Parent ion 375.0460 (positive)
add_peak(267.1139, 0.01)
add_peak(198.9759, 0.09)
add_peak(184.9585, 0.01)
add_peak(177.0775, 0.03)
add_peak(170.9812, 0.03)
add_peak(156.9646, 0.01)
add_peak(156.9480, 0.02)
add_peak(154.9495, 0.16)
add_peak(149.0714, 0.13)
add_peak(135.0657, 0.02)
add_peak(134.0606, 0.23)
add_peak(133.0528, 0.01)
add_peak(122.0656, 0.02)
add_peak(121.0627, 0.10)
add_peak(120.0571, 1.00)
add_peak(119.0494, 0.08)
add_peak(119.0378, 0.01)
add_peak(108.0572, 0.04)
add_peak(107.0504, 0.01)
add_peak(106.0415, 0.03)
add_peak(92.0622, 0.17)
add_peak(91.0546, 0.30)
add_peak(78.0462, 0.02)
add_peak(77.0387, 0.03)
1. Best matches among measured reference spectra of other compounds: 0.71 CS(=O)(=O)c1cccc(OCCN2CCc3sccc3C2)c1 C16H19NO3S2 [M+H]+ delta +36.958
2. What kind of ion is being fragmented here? [M+H]+
3. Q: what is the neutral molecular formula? C16H15BrN4O2
4. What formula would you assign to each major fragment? 198.9759 C8H8BrO+, 177.0775 C8H9N4O+, 170.9812 C7H8Br+, 154.9495 C6H4Br+, 119.0494 C8H7O+, 92.0622 C7H8+, 91.0546 C7H7+, 77.0387 C6H5+
5. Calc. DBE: 11
6. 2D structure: C(Cn1nnc(-c2cccc(OC)c2)n1)Oc1cccc(Br)c1
7. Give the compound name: 2-[2-(3-bromophenoxy)ethyl]-5-(3-methoxyphenyl)-2H-1,2,3,4-tetrazole
8. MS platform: Bruker timsTOF Pro 2
9. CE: 40 eV
10. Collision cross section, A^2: 175.6
